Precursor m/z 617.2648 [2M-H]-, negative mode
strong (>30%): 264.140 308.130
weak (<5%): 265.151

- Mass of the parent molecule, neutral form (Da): 309.1365
- what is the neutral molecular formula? C19H19NO3
- Proposed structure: C1Cc2ccccc2CC1C(=O)NC(C(=O)O)c1ccccc1
- Which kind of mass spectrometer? Bruker timsTOF Pro 2
- Collision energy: 20 eV
- Collision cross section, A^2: 251.9
